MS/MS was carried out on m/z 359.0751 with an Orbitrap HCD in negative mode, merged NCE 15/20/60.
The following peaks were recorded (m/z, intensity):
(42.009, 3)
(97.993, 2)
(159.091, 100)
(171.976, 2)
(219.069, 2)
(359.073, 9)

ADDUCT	[M-H]-
FORMULA	C15H16N6OS2
SMILES	Cc1cc(C)c(-n2nnnc2SCC(=O)Nc2nccs2)c(C)c1
